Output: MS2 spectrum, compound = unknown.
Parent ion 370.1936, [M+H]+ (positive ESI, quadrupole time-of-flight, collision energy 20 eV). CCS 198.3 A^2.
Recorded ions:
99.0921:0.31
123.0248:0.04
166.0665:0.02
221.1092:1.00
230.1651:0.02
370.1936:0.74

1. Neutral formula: C21H24FN3O2
2. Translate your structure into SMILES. Cc1ccc(NC(=O)CN2CCN(C(=O)c3ccc(F)cc3)CC2)cc1C
